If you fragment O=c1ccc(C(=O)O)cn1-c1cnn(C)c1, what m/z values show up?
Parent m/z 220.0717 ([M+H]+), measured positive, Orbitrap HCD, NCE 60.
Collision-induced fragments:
105.044 / 100, 78.033 / 62 "C5H4N+", 80.049 / 51 "C5H6N+", 140.034 / 43 "C6H6NO3+", 51.023 / 40, 108.055 / 31, 79.017 / 29 "C5H3O+", 81.044 / 24 "C4H5N2+", 133.039 / 21, 96.044 / 18 "C5H6NO+", 54.034 / 15, 98.071 / 14, 107.060 / 14, 119.060 / 13, 42.034 / 13, 112.039 / 12 "C5H6NO2+"
